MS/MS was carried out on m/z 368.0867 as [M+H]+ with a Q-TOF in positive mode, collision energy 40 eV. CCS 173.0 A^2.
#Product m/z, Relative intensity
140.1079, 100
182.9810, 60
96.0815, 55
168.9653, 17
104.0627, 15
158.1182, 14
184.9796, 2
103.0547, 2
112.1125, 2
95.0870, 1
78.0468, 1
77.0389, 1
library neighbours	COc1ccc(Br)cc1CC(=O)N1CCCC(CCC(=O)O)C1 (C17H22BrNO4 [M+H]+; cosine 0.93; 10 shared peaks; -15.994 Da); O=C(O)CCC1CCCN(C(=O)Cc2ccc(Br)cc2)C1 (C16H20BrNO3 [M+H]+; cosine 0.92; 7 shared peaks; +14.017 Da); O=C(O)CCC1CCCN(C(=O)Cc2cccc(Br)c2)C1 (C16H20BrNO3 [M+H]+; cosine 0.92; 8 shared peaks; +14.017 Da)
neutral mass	367.0783
formula	C17H22BrNO3
fragments	182.9810 C8H8Br+; 168.9653 C7H6Br+; 140.1079 C8H14NO+; 104.0627 C8H8+; 96.0815 C6H10N+
smiles	O=C(O)CCC1CCCN(C(=O)CCc2ccccc2Br)C1
